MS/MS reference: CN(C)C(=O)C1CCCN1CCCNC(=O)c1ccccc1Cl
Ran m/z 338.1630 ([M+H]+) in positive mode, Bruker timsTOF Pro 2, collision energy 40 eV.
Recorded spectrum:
tall, > 30 %: 138.995 [C7H4ClO+], 196.053 [C10H11ClNO+]
medium, 5–30 %: 168.022 [C8H7ClNO+], 265.111 [C14H18ClN2O+]
short, ≤ 5 %: 84.081 [C5H10N+]
